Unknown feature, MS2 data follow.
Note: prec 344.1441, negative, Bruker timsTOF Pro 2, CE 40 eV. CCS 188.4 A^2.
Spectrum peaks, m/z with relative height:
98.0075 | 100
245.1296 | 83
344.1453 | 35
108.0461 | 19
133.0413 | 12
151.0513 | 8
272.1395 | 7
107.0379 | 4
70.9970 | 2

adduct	[M-H]-
formula	C18H23N3O2S
rdbe	9
groups	amide, pyridine, thiazole
smiles	Cc1csc(C2(NC(=O)c3c[nH]c(C)cc3=O)CCCCCC2)n1
